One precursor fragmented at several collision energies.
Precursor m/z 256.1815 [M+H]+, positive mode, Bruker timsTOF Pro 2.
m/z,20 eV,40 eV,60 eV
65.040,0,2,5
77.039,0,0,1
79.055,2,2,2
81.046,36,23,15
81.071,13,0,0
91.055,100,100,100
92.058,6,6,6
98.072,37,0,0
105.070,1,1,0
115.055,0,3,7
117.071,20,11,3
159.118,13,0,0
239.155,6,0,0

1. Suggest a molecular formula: C16H21N3
2. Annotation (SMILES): [nH]1ccnc1CNC(CC1CCC1)c1ccccc1
3. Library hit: (2-cyclobutyl-1-phenylethyl)[(1H-imidazol-2-yl)methyl]amine
